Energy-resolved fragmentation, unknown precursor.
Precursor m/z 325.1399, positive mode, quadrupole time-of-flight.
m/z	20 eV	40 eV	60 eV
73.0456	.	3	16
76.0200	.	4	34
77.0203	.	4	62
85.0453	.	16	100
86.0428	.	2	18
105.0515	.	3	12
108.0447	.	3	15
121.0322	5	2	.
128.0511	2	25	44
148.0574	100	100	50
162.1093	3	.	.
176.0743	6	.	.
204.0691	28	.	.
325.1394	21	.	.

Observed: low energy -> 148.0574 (C6H8F2NO+) base peak; high energy -> 85.0453 (C5H6F+) base peak.
Question: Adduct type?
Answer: [M+H]+
Question: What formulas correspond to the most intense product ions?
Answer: 204.0691 C8H14NO3S+, 148.0574 C6H8F2NO+, 128.0511 C6H7FNO+, 108.0447 C6H6NO+, 105.0515 C5H7F2+, 85.0453 C5H6F+, 77.0203 C3H3F2+, 73.0456 C4H6F+
Question: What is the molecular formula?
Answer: C13H22F2N2O3S
Question: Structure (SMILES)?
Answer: CC(CS(C)(=O)=O)N(C(=O)N1CCC(F)(F)CC1)C1CC1
